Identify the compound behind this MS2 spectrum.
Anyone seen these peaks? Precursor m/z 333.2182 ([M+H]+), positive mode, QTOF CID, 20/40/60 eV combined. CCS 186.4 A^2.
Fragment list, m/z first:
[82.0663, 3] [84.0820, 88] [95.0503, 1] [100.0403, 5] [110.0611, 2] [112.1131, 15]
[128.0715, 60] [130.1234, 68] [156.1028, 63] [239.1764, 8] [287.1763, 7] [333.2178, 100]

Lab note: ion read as [M+H]+, so M = 333.2182 - 1.0073 = 332.2109 Da.
18 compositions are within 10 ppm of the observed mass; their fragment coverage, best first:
C16H29FN2O4 -0.6 ppm, 100%
C19H28N2O3 +2.8 ppm, 100%
C13H29N6O2P +5.9 ppm, 100%
C12H25FN8O2 +7.4 ppm, 100%
Tie-break: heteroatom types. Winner C19H28N2O3 (+2.8 ppm, RDBE 7); runner-up C16H29FN2O4 needs more element kinds.
Major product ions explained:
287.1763 C17H23N2O2+, loss of ethanol (C2H6O)
239.1764 C13H23N2O2+, loss of C6H6O
156.1028 C8H14NO2+, loss of C11H15NO
130.1234 C7H16NO+, loss of C12H13NO2
128.0715 C6H10NO2+, loss of C13H19NO
112.1131 C7H14N+, loss of C12H15NO3
84.0820 C5H10N+, loss of C14H19NO3; tetrahydropyridinium (piperidine type)
Cleavage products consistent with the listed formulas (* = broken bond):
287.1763 *C1CCN(C(=O)NC2CCCC2Oc2ccccc2)CC1
239.1764 *C1CCCC1NC(=O)N1CCC(OCC)CC1
156.1028 *C(=O)N1CCC(OCC)CC1
130.1234 *N1CCC(OCC)CC1
Structure: C1CC(OCC)CCN1C(=O)NC1CCCC1Oc1ccccc1 (C19H28N2O3).
